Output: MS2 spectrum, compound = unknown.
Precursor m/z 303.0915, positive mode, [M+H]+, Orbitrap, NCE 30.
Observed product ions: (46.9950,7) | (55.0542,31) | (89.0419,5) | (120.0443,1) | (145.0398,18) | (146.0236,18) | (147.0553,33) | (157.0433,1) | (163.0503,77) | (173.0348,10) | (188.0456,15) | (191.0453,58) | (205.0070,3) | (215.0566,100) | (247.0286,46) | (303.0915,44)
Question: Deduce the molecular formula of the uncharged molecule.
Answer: C14H14N4O2S
Question: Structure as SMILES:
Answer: CCCCSc1nc(=O)c2nc3ccccc3c(=O)n2[nH]1
